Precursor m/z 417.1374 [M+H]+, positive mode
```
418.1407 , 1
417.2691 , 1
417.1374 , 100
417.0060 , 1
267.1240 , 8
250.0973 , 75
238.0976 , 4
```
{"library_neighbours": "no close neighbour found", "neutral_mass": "416.1307", "candidate_formulas": "C10H22ClF5N8S (+1.1 ppm), C23H20N4O2S (-1.4 ppm), C10H16F4N10O4 (+2.2 ppm); 105 CHNOPSFCl formulas within 5 ppm", "formula": "C23H20N4O2S", "smiles": "O=c1c2c(nc3cc(-c4ccccc4)[nH]n13)CCN(C(=O)CSc1ccccc1)C2", "instrument": "Orbitrap ID-X", "collision_energy": "NCE 20%"}
